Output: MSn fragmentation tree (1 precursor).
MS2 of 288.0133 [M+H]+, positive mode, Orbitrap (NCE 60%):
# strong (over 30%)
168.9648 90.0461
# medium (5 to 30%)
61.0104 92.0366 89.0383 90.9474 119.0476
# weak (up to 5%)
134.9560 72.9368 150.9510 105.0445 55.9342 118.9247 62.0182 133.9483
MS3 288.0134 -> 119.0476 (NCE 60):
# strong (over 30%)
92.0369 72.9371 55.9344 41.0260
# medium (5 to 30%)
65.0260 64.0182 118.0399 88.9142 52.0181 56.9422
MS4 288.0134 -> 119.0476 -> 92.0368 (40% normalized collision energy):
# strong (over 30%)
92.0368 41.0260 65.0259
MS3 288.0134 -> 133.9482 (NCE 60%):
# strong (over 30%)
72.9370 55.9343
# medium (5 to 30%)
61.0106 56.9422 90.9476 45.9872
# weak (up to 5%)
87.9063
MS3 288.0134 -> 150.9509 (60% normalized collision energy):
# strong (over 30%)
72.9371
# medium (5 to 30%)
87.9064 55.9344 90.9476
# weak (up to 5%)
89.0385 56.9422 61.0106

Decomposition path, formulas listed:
C13H11BrN3+ -(C7H6Br)-> C6H5N3+ -(CHN)-> C5H4N2+
FORMULA: C13H10BrN3
SMILES: N#Cc1ccc(NCc2cccc(Br)c2)cn1
